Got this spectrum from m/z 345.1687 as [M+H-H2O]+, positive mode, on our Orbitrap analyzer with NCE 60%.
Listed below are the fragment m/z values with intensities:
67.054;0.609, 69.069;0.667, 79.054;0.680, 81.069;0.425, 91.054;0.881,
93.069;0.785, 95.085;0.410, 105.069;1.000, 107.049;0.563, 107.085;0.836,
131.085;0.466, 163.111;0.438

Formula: C20H26O6
Class: Lipids and lipid-like molecules > Prenol lipids
Groups: lactone, ketone, alcohol
Name: Nodosin
Smiles: C12CCC(C)(C)C3C(O)OCC13C1C(O)CC3CC1(C(=O)O2)C(=O)C3=C
Main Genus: Isodon
